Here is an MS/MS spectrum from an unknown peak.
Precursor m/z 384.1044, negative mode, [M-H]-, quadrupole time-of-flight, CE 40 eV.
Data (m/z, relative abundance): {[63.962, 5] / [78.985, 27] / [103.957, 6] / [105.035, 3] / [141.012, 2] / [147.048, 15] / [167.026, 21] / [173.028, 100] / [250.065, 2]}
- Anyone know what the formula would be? C18H24ClNO4S
- Proposed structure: CC1C(c2cccc(Cl)c2)OCCN1C(=O)CS(=O)(=O)C1CCCC1
